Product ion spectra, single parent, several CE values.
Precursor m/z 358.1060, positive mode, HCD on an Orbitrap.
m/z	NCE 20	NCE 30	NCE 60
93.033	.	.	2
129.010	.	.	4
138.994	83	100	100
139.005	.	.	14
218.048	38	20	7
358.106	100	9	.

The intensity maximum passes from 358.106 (C17H17ClN5O2+) at low energy to 138.994 (C7H4ClO+) at high energy.
1. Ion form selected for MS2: [M+H]+
2. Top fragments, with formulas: 218.048 C11H9ClN3+, 138.994 C7H4ClO+
3. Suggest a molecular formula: C17H16ClN5O2
4. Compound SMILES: Cc1cc(NC(=O)c2ccccc2Cl)n(-c2nc(=O)c(C)c(C)[nH]2)n1
